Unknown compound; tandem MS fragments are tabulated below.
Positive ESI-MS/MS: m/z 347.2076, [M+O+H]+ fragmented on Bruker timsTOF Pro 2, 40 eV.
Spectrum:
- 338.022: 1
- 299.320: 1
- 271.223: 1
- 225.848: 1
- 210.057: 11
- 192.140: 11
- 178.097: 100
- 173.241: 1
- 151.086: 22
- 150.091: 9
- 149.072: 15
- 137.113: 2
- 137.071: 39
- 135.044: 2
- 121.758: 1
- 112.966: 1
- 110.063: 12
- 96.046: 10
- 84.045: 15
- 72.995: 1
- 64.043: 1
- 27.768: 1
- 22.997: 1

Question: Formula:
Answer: C18H26N4O2
Question: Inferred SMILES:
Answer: COc1ncnc2c1CN(CC(=O)NCCC1=CCCCC1)CC2
